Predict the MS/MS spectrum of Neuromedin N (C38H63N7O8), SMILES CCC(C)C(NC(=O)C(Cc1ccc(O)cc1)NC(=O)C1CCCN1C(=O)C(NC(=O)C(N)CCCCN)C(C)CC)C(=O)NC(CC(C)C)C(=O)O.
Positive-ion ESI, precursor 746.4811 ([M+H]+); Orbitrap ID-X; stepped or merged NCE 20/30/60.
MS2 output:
70.065 ... 1.00, 84.081 ... 0.31, 86.096 ... 0.24, 110.071 ... 0.05, 129.102 ... 0.14, 136.075 ... 0.32, 159.113 ... 0.06, 233.129 ... 0.32, 245.186 ... 0.17, 261.123 ... 0.80, 374.207 ... 0.20, 505.302 ... 0.06
